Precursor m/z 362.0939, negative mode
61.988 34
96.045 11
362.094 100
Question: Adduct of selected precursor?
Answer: [M+Cl]-
Question: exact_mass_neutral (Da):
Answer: 327.1253
Question: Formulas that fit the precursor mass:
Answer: C14H21N3O4S (-2.4 ppm), C10H14F5N7 (+4.3 ppm), C11H23Cl2N5O2 (+4.9 ppm); 25 CHNOPSFCl formulas within 5 ppm
Question: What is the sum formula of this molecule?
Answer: C14H21N3O4S
Question: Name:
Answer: 1-{[3-(N-methylmethanesulfonamido)phenyl]methyl}-3-(3-methyloxetan-3-yl)urea
Question: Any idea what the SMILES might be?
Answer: CN(c1cccc(CNC(=O)NC2(C)COC2)c1)S(C)(=O)=O
Question: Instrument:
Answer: Orbitrap ID-X
Question: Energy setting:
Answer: 20% (normalized)
